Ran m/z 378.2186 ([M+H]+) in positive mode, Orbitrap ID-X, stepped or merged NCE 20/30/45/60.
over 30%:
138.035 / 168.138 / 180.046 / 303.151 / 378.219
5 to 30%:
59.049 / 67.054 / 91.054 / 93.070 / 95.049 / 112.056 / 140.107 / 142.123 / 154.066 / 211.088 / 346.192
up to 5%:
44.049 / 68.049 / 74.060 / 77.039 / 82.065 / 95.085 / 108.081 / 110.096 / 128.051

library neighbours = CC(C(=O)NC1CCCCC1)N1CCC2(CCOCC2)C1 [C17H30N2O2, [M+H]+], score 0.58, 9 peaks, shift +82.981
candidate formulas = C20H28FN3O3 (-0.4 ppm), C16H27N9S (+0.8 ppm), C15H31F4N3OS (-2.8 ppm), C15H28F5N3O2 (+3.1 ppm), C18H33FNO4P (-4.8 ppm); 24 CHNOPSFCl formulas within 5 ppm
formula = C20H28FN3O3
rdbe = 8
groups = amide; methoxy; tertiary amine; benzene ring; piperidine; pyrrolidine; aryl fluoride
smiles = O=C(C)Nc1ccc(C(=O)N(C)C2CC3CCC(C2)N3CCOC)cc1F
